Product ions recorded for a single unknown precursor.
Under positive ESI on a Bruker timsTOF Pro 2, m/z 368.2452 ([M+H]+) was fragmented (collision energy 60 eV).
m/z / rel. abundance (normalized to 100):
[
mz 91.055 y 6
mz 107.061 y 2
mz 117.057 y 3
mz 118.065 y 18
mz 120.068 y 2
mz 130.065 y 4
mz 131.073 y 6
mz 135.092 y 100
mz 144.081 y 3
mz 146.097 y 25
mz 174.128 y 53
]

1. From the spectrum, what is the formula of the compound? C21H29N5O
2. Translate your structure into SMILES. O=C(NCc1cn2c(n1)CCCC2)NCc1ccccc1N1CCCCC1
